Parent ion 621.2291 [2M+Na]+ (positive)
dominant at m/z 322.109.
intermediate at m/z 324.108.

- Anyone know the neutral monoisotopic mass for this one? 299.1191
- Which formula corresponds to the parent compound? C14H21NO4S
- Formula, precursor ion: C28H42N2NaO8S2+
- Instrument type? Bruker timsTOF Pro 2
- Collision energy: stepped 20/40/60 eV
- CCS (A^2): 251.7
